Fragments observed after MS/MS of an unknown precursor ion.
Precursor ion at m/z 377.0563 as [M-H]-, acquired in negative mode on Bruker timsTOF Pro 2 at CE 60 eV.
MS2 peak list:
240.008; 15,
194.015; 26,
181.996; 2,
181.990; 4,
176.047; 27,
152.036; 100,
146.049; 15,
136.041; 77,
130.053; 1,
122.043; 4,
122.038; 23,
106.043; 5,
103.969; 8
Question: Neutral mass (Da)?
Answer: 378.0634
Question: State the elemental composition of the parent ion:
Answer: C15H13N4O6S-
Question: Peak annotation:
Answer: 240.008 C8H6N3O4S-, 181.990 C7H4NO3S-, 176.047 C8H6N3O2-, 146.049 C8H6N2O-, 136.041 C7H6NO2-
Question: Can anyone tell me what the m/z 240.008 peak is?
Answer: C8H6N3O4S-
Question: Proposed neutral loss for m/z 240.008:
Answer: C7H7NO2
Question: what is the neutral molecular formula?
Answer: C15H14N4O6S
Question: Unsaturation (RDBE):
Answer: 11
Question: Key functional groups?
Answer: aniline nitrogen, nitro, sulfonamide, benzene ring, furan
Question: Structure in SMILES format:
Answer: Cc1cc(-c2nnc(NS(=O)(=O)c3ccc([N+](=O)[O-])cc3C)o2)c(C)o1
